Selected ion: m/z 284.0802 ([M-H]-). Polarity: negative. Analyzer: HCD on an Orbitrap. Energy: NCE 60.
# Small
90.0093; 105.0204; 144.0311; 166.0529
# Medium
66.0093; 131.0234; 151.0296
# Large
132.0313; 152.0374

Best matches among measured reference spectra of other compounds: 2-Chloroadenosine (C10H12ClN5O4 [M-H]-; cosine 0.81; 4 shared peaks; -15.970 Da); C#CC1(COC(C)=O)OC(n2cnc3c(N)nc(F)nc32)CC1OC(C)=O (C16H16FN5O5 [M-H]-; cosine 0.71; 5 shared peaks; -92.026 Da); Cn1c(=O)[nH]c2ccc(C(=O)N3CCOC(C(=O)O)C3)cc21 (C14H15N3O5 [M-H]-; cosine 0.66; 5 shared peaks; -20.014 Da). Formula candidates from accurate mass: C10H12FN5O4 (+0.5 ppm), C7H17Cl2N7O (+1.1 ppm), C12H16ClN3O3 (-1.9 ppm), C13H11N5O3 (+4.5 ppm); 12 CHNOPSFCl formulas within 5 ppm. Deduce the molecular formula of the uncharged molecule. C10H12FN5O4. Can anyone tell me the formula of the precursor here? C10H11FN5O4-. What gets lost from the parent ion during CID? C5H8O4 (an anhydropentose) to 152.0374. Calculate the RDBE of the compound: 7. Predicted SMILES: Nc1nc(F)nc2c1ncn2C1OC(CO)C(O)C1O. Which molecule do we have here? Fludarabine.
